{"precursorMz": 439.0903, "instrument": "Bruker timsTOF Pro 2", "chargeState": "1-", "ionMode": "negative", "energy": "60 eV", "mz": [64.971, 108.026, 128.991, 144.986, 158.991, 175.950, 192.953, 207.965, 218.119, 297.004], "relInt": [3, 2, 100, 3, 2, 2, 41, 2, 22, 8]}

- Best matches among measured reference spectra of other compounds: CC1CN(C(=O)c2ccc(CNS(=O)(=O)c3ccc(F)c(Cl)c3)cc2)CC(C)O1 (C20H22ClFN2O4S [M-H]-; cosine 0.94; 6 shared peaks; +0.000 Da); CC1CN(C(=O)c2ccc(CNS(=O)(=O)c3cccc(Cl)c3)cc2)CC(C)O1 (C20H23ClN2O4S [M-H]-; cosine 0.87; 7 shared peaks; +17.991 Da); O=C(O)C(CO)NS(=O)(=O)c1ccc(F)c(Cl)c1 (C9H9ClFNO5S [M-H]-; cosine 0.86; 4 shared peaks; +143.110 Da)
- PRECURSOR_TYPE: [M-H]-
- Write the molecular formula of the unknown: C20H22ClFN2O4S
- Elemental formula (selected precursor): C20H21ClFN2O4S-
- Major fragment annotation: 218.119 C13H16NO2-, 192.953 C6H3ClFO2S-, 128.991 C6H3ClF-
- Structural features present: amide, sulfonamide, benzene ring, aryl fluoride, aryl chloride
- Can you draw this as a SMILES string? O=C(NCC1CCCCO1)c1ccc(CNS(=O)(=O)c2ccc(F)c(Cl)c2)cc1
